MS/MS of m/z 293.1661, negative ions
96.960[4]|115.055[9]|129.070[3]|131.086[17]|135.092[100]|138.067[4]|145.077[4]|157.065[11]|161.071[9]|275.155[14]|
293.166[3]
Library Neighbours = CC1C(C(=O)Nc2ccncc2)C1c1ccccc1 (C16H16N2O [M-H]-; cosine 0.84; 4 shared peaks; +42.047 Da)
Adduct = [M-H]-
Candidate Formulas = C11H24ClFN6 (-0.4 ppm), C19H22N2O (+0.6 ppm), C9H20F2N8O (+1.9 ppm); 6 CHNOPSFCl formulas within 5 ppm
Formula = C19H22N2O
Smiles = Cc1cc(C)c(NC(=O)C2CC2c2ccccc2C)c(C)n1
Instrument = Orbitrap ID-X
Collision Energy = NCE 45%
